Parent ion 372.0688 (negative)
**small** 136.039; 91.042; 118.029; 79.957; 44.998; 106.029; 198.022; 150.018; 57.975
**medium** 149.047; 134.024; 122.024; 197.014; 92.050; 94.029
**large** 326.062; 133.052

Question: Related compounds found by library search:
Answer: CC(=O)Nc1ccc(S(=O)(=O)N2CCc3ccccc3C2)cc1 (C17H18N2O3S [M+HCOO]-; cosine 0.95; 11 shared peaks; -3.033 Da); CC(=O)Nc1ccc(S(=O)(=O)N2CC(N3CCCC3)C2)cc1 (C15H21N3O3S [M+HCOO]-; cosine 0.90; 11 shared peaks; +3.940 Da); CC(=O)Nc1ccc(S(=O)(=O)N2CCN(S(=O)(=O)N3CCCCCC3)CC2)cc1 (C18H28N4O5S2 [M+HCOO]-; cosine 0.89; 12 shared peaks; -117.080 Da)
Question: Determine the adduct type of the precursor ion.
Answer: [M+HCOO]-
Question: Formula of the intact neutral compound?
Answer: C13H17N3O3S2
Question: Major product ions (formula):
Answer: 326.062 C13H16N3O3S2-; 197.014 C8H7NO3S-; 92.050 C6H6N-
Question: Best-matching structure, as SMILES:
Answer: CCSC1=NCCN1S(=O)(=O)c1ccc(NC(C)=O)cc1
Question: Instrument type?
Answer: Orbitrap ID-X
Question: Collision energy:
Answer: NCE 15/20/60 merged
